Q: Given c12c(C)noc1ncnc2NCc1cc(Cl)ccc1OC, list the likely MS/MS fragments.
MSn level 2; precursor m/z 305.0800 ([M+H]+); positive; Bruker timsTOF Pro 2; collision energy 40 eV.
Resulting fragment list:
{89.040; 8 | 91.055; 8 | 99.000; 4 | 125.016; 100 | 127.032; 11 | 153.023; 3 | 155.027; 35 | 240.065; 3}
CCS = 169.4
